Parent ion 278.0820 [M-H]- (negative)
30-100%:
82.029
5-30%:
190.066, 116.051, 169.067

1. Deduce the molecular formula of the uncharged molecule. C17H13NO3
2. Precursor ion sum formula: C17H12NO3-
3. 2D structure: Cc1onc(-c2ccc(-c3ccccc3)cc2)c1C(=O)O
4. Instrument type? Bruker timsTOF Pro 2
5. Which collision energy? 60 eV
6. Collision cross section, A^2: 256.6
